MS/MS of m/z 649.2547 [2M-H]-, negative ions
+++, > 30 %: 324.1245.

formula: C19H19NO4
instrument: Bruker timsTOF Pro 2
collision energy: 20 eV
ccs: 250.2
